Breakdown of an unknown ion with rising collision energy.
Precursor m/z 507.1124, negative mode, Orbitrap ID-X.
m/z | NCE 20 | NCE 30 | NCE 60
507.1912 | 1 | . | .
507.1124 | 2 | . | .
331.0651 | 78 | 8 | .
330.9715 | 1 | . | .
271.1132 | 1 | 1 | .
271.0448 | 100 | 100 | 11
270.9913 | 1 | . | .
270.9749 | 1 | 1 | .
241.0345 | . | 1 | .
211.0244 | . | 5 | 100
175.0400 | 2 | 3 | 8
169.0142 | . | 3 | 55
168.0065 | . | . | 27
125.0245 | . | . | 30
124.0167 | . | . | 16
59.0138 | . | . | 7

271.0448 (C11H11O8-) rules the low-energy spectrum, and 211.0244 (C9H7O6-) rules the high-energy one.
ADDUCT: [M-H]-
FRAGMENTS: 271.0448 C11H11O8-, 211.0244 C9H7O6-, 169.0142 C7H5O5-, 168.0065 C7H4O5-, 125.0245 C6H5O3-, 124.0167 C6H4O3-
FORMULA: C23H24O13
CLASS: Benzoic acids and derivatives
SMILES: O=C(OCC1OC(OC2CCC(=O)c3c(O)ccc(O)c32)C(O)C(O)C1O)c1cc(O)c(O)c(O)c1
NAME: 5,8-dihydroxy-4-oxo-1,2,3,4-tetrahydro-1-naphthalenyl 6-o-(3,4,5-trihydroxybenzoyl)-beta-d-glucopyranoside
